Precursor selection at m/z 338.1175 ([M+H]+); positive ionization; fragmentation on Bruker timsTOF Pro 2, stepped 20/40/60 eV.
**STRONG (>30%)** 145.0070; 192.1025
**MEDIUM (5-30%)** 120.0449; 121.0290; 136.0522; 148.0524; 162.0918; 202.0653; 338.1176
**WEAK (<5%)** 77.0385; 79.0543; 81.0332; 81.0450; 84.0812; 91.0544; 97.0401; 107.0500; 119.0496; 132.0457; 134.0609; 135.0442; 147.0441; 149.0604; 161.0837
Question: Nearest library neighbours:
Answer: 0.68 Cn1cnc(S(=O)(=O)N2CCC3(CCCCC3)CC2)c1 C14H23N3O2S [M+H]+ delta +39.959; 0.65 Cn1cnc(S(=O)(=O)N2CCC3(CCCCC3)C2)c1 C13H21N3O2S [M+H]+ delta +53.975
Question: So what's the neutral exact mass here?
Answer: 337.1096
Question: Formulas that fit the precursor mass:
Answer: C15H19N3O4S (+1.8 ppm), C20H16FNO3 (-3.6 ppm), C12H23ClF3NO2S (+3.6 ppm), C11H23F3NO3PS (+4.1 ppm), C9H21F2N3O6S (-5.0 ppm); 68 CHNOPSFCl formulas within 10 ppm
Question: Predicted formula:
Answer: C15H19N3O4S
Question: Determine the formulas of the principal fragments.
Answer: 192.1025 C11H14NO2+, 162.0918 C10H12NO+, 149.0604 C9H9O2+, 148.0524 C4H10N3OS+, 145.0070 C4H5N2O2S+, 121.0290 C7H5O2+, 84.0812 C5H10N+, 81.0450 C4H5N2+
Question: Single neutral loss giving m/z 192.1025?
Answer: C4H6N2O2S
Question: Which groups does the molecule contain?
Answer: sulfonamide, benzene ring, pyrazole
Question: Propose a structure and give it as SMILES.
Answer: CCN(CC1COc2ccccc2O1)S(=O)(=O)c1cnn(C)c1
